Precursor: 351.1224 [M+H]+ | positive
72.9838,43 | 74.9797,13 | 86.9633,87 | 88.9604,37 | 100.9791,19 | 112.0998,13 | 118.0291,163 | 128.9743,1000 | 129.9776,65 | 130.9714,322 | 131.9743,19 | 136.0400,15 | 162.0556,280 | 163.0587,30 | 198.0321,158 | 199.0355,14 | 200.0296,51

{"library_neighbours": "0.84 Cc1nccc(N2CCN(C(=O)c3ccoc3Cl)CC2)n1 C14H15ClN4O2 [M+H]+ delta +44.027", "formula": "C16H19ClN4O3", "precursor_ion": "C16H20ClN4O3+", "fragments": "198.0321 C9H9ClNO2+, 162.0556 C9H8NO2+, 128.9743 C5H2ClO2+, 118.0291 C7H4NO+, 72.9838 C3H2Cl+", "smiles": "O=C(c1ccoc1Cl)N1CCCN(Cc2noc(C3CC3)n2)CC1", "instrument": "Bruker timsTOF Pro 2", "collision_energy": "60 eV", "ccs": "177.7"}
